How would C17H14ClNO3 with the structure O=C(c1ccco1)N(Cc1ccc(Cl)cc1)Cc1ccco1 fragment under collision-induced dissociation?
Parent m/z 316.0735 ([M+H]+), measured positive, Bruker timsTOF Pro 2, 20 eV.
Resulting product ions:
mass/charge & Relative & annotation \\
125.0157 & 100 & C7H6Cl+ \\
81.0340 & 77 & C5H5O+ \\
248.0482 & 46 & C13H11ClNO2+ \\
95.0135 & 7 & C5H3O2+ \\
316.0735 & 3 & C17H15ClNO3+ \\
CCS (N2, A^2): 169.7
